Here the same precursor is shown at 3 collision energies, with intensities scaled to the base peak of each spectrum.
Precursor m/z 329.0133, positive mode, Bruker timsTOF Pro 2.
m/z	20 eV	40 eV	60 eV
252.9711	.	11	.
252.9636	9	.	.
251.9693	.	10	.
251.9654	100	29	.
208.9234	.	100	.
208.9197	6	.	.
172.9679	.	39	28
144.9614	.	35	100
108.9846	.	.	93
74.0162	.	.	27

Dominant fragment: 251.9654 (C8H8Cl2NO2S+) at low energy, 144.9614 (C6H3Cl2+) at high energy.
Question: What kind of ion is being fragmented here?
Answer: [M+NH4]+
Question: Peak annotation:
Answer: 251.9654 C8H8Cl2NO2S+, 208.9234 C6H3Cl2O2S+, 144.9614 C6H3Cl2+, 108.9846 C6H2Cl+, 74.0162 C6H2+
Question: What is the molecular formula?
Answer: C10H11Cl2NO4S
Question: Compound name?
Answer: (3R)-3-(2,3-dichlorobenzenesulfonamido)butanoic acid
Question: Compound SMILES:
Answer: CC(CC(=O)O)NS(=O)(=O)c1cccc(Cl)c1Cl
